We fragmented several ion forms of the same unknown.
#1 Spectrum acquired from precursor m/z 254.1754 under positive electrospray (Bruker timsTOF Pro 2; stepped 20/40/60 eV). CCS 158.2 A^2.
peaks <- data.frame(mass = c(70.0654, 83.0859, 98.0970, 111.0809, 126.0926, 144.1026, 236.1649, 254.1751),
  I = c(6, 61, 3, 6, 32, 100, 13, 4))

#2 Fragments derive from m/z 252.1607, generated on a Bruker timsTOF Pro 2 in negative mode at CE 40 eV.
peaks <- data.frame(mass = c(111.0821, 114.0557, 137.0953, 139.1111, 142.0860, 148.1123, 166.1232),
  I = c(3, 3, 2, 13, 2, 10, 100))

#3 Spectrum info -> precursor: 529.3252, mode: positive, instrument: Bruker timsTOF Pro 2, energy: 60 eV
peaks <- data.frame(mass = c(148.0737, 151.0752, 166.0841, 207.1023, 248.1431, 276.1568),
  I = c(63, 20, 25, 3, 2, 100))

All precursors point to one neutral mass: 253.1681 from 254.1754 as [M+H]+, 253.1680 from 252.1607 as [M-H]-, 253.1680 from 529.3252 as [2M+Na]+.
Question: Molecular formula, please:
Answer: C14H23NO3
Question: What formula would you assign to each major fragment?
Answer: from the [2M+Na]+ precursor, 276.1568 C14H23NNaO3+; 166.0841 C7H13NNaO2+; 151.0752 C9H11O2+; 148.0737 C7H11NNaO+
Question: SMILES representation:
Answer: CC(CN(C(=O)C1CCCCC1)C1CC1)C(=O)O
